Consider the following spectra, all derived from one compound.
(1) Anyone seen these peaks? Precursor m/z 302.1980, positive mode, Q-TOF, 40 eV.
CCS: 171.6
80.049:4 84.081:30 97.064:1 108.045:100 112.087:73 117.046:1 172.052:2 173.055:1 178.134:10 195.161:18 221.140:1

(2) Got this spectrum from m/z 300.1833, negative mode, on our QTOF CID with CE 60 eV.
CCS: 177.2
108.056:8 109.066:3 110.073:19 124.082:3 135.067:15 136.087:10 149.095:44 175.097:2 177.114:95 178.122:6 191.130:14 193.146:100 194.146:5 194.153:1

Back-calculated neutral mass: 301.1907 from 302.1980 as [M+H]+, 301.1906 from 300.1833 as [M-H]-.
formula	C16H23N5O
fragments	from the [M-H]- precursor, 193.146 C10H17N4-; 191.130 C10H15N4-; 177.114 C9H13N4-; 135.067 C6H7N4-; 110.073 C5H8N3-
smiles	Cc1[nH]ccc1C(=O)N1CCCCC1c1n[nH]c(C(C)C)n1
